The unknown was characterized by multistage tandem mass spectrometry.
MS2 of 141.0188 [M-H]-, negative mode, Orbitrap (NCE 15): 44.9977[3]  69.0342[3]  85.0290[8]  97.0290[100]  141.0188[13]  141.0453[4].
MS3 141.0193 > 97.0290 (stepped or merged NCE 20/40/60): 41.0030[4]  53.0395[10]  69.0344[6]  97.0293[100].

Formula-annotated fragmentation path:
C6H5O4- -(CO2)-> C5H5O2-
What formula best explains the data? C6H6O4. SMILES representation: O=C(O)C=CC=CC(=O)O. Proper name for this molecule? trans,trans-Muconic acid.
